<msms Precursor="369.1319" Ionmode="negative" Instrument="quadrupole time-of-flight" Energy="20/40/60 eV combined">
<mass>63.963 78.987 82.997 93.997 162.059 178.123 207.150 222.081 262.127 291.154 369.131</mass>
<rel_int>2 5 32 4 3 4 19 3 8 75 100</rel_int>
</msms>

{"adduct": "[M-H]-", "neutral_mass": "370.1385", "precursor_ion": "C17H25N2O3S2-", "fragments": "291.154 C16H23N2OS-, 262.127 C15H20NOS-, 207.150 C12H19N2O-, 178.123 C11H16NO-, 93.997 CH4NO2S-, 82.997 C4H3S-, 78.987 CH3O2S-", "formula": "C17H26N2O3S2", "rdbe": "6", "groups": "amide; sulfonamide; piperidine; thiophene", "smiles": "CS(=O)(=O)N1CCCC(C(=O)NC(c2cccs2)C2CCCC2)C1", "name": "N-[cyclopentyl(thiophen-2-yl)methyl]-1-methanesulfonylpiperidine-3-carboxamide"}
